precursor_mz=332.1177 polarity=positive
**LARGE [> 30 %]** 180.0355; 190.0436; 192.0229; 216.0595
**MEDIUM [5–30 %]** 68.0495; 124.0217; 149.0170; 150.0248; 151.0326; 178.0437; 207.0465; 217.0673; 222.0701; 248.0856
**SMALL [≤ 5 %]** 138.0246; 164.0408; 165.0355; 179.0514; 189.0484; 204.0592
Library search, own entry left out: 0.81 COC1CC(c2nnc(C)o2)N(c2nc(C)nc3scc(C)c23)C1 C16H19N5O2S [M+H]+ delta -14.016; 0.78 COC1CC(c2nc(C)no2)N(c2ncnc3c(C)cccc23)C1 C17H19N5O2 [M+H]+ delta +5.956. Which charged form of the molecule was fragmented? [M+H]+. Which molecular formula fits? C15H17N5O2S. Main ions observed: 216.0595 C11H10N3S+; 190.0436 C9H8N3S+; 149.0170 C7H5N2S+. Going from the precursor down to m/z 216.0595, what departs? C4H8N2O2. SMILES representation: o1c(C)nnc1C1CC(OC)CN1c1ncnc2sc(C)cc12. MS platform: Orbitrap ID-X. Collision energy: NCE 60.
